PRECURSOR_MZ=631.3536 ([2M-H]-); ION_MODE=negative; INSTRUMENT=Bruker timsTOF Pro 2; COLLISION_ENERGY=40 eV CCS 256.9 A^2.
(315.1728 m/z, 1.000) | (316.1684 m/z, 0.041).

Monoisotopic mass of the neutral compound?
316.1812
Which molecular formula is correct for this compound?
C16H21FN6
